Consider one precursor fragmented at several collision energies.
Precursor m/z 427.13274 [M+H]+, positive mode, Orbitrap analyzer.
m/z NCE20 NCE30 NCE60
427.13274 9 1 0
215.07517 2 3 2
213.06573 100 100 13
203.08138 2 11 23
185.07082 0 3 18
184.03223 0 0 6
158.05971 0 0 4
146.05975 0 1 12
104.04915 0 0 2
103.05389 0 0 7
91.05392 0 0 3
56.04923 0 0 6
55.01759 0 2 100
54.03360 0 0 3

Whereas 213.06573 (C12H9N2O2+) is the most intense fragment under gentle conditions, 55.01759 (C3H3O+) prevails under harsh ones.
Which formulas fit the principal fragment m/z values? 213.06573 C12H9N2O2+, 185.07082 C11H9N2O+, 55.01759 C3H3O+. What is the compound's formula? C22H20ClFN4O2. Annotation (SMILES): O=C(Cn1cnc(-c2ccccc2)cc1=O)N1CCN(c2ccc(F)c(Cl)c2)CC1.
